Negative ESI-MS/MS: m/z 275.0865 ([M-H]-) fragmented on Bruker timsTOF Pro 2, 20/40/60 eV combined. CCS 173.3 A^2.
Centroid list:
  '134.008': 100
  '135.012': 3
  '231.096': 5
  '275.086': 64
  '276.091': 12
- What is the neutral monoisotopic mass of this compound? 276.0932
- Candidate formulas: C9H19F3N2S2 (-1.4 ppm), C14H16N2O2S (+1.9 ppm), C7H16F3N4O2P (-9.1 ppm); 36 CHNOPSFCl formulas within 10 ppm
- Neutral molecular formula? C14H16N2O2S
- Peak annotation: 231.096 C13H15N2S-, 134.008 C7H4NS-
- What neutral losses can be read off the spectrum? CO2 (carbon dioxide) to 231.096
- What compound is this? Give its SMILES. O=C(O)C1CCCN(Cc2nc3ccccc3s2)C1
